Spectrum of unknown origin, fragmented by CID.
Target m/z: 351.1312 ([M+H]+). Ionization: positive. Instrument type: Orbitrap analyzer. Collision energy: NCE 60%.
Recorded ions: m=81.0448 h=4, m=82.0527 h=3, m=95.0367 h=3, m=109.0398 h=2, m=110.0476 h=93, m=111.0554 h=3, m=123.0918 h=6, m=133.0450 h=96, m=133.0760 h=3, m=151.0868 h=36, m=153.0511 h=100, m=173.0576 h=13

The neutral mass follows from [M+H]+ as 351.1312 - 1.0073 = 350.1239 Da.
Elemental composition C18H17F3N2O2 (-0.8 ppm, RDBE 10), picked from 46 formulas within 5 ppm.
Candidate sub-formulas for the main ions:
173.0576 C9H8F3+, loss of C9H10N2O2
153.0511 C9H7F2+, loss of C9H11FN2O2
151.0868 C8H11N2O+, loss of C10H7F3O
133.0760 C8H9N2+, loss of C10H9F3O2
133.0450 C9H6F+, loss of C9H12F2N2O2
123.0918 C7H11N2+, loss of C11H7F3O2
110.0476 C5H6N2O+, loss of C13H12F3O
81.0448 C4H5N2+, loss of C14H13F3O2
The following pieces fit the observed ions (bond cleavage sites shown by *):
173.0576 *C(C)c1ccccc1C(F)(F)F
151.0868 *N1CC(C)Oc2ncccc21
Our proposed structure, CC1CN(C(=O)C(C)c2ccccc2C(F)(F)F)c2cccnc2O1, matches the formula C18H17F3N2O2.
